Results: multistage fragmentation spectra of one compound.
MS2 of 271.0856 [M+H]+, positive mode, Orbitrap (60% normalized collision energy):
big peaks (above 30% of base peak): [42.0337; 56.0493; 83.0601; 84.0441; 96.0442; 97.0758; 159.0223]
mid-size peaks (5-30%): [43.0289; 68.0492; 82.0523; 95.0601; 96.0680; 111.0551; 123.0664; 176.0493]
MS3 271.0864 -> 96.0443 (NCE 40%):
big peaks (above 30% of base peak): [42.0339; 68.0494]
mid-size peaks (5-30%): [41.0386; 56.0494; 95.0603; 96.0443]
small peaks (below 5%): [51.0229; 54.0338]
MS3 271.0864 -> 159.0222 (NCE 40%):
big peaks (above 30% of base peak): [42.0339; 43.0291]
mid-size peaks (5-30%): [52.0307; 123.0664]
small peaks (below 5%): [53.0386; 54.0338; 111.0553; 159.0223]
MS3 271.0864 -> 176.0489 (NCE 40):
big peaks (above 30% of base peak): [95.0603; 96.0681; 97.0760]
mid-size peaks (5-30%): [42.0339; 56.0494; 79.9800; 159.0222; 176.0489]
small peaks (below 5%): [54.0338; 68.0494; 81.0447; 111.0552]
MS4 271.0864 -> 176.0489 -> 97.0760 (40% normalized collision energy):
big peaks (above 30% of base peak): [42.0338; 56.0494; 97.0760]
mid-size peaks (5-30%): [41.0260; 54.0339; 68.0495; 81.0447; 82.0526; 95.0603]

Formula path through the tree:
C10H15N4O3S+ -(C5H9N3O2S)-> C5H6NO+
C10H15N4O3S+ -(C5H8N2O)-> C5H7N2O2S+
C10H15N4O3S+ -(C5H5NO)-> C5H10N3O2S+ -(HNO2S)-> C5H9N2+
FORMULA: C10H14N4O3S
SMILES: Cc1nn(C)cc1S(=O)(=O)NCc1ocnc1C
